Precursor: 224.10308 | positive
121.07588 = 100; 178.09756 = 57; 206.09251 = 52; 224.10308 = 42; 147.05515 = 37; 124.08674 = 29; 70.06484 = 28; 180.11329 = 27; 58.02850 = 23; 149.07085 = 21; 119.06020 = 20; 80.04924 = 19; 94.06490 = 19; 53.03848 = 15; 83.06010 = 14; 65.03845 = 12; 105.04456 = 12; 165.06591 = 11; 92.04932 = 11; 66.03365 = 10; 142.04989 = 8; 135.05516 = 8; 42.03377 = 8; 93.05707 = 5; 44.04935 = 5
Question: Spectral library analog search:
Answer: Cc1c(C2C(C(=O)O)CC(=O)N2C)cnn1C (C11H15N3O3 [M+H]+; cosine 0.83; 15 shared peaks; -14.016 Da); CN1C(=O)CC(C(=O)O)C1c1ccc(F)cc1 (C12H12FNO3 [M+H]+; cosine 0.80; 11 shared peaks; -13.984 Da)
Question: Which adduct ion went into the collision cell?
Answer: [M+H]+
Question: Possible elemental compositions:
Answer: C10H13N3O3 (+0.5 ppm), C5H14ClN7O (+4.3 ppm), C7H14FN3O4 (-4.6 ppm); 4 CHNOPSFCl formulas within 5 ppm
Question: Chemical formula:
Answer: C10H13N3O3
Question: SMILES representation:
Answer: O=C(O)C1CC(=O)N(C)C1c1cnn(C)c1
Question: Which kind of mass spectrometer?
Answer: Orbitrap ID-X, MSn scans merged into one pseudo-MS2
Question: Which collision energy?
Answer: stepped or merged NCE 20/30/40/60
